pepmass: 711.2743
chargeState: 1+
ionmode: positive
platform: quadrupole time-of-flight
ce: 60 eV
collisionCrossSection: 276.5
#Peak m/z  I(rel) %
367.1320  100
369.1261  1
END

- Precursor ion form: [2M+Na]+
- So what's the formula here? C16H20N6OS
- Peak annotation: 367.1320 C16H20N6NaOS+
